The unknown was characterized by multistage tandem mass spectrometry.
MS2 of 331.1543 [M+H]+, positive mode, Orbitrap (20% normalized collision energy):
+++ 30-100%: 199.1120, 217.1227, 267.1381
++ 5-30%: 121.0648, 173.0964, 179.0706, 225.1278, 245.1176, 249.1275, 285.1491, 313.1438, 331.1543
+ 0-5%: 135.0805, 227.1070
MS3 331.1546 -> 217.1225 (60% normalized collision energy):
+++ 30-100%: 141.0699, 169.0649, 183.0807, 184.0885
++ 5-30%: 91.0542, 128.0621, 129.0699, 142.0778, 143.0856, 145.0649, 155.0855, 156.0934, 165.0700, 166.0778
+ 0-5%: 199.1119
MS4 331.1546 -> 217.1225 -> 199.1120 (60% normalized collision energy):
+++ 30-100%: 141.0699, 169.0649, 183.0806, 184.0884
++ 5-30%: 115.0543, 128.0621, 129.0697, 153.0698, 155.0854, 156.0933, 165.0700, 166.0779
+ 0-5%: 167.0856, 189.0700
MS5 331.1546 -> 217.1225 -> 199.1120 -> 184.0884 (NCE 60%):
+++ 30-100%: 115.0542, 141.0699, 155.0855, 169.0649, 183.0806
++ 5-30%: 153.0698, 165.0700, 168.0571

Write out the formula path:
C19H23O5+ -(C5H6O3)-> C14H17O2+ -(H2O)-> C14H15O+ -(CH3)-> C13H12O+
Neutral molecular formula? C19H22O5. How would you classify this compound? Terpene lactones. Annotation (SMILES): CC1=CC(=O)CC2C1(O)CCC(C)C21CC(c2ccoc2)OC1=O. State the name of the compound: 5'-(furan-3-yl)-4a-hydroxy-4,7-dimethylspiro[5,6,7,8a-tetrahydro-1H-naphthalene-8,3'-oxolane]-2,2'-dione.
